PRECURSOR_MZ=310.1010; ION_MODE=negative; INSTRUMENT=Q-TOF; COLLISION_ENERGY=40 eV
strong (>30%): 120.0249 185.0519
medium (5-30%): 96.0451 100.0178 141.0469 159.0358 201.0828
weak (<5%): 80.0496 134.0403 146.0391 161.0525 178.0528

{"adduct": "[M+HCOO]-", "formula": "C13H13F2N3O", "name": "(2S,4R)-1-[(3-cyano-4-fluorophenyl)methyl]-4-fluoropyrrolidine-2-carboxamide", "smiles": "N#Cc1cc(CN2CC(F)CC2C(N)=O)ccc1F"}
